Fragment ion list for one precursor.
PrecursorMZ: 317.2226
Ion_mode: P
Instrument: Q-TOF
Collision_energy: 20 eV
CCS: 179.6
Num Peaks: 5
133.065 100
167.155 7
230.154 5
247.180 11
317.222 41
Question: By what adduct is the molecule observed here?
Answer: [M+H]+
Question: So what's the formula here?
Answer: C19H28N2O2
Question: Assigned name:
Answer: N-{[1-(2,4-dimethylbenzoyl)piperidin-3-yl]methyl}-2-methylpropanamide
Question: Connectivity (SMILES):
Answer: Cc1ccc(C(=O)N2CCCC(CNC(=O)C(C)C)C2)c(C)c1
